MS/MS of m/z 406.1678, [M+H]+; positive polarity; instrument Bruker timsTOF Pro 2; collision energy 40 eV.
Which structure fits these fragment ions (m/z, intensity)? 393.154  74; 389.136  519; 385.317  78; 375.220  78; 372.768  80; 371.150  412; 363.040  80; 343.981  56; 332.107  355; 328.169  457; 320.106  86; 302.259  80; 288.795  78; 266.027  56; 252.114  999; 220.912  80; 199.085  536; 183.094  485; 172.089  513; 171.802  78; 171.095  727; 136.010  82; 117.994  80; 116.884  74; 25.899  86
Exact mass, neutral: 405.1601. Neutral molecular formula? C22H20FN5O2. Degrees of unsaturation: 15. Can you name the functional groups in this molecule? amide; nitrile; benzene ring; pyrazole; aryl fluoride. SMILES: Cc1ccc(-c2nn(CCC#N)cc2C(=O)Nc2ccc(F)c(C(N)=O)c2)cc1C.
